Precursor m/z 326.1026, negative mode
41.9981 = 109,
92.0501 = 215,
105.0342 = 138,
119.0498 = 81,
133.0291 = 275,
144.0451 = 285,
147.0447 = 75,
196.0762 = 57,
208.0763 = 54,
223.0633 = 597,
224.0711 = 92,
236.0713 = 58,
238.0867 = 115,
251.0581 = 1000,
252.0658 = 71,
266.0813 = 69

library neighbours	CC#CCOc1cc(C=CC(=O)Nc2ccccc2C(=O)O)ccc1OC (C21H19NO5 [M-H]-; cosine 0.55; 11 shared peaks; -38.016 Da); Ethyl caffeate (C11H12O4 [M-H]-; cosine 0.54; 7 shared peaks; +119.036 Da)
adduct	[M-H]-
formula	C18H17NO5
precursor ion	C18H16NO5-
fragments	251.0581 C15H9NO3-, 238.0867 C15H12NO2-, 144.0451 C9H6NO-, 133.0291 C8H5O2-, 119.0498 C8H7O-, 105.0342 C7H5O-, 92.0501 C6H6N-, 41.9981 CNO-
smiles	COc1ccc(C=CC(=O)Nc2ccccc2C(=O)O)cc1OC
name	tranilast
instrument	Orbitrap ID-X
collision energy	60% (normalized)
